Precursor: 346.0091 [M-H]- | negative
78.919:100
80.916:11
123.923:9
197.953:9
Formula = C16H14BrNO3
Smiles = O=C(O)CC(NC(=O)c1ccccc1Br)c1ccccc1
Instrument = Bruker timsTOF Pro 2
Collision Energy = 40 eV
Ccs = 174.9
